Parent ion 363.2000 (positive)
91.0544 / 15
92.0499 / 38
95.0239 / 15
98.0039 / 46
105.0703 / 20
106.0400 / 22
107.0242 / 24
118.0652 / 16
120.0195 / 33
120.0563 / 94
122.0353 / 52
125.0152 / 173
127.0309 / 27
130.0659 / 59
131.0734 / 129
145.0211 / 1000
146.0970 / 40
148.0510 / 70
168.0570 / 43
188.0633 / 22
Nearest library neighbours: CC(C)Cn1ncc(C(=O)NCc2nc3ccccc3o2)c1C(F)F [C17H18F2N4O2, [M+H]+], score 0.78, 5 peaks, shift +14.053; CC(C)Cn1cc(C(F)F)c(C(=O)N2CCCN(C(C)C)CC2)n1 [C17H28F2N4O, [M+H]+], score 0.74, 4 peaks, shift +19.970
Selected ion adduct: [M+H]+
Candidate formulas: C19H24F2N4O (+2.5 ppm), C13H27ClN8O2 (-5.0 ppm), C22H23FN4 (+5.7 ppm); 47 CHNOPSFCl formulas within 10 ppm
Candidate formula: C19H24F2N4O
Hydrogen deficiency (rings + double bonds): 9
Annotation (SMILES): CC(C)Cn1ncc(C(=O)N2CCN(C)c3ccccc3C2)c1C(F)F
Which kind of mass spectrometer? Bruker timsTOF Pro 2
CE: 60 eV
CCS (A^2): 182.4
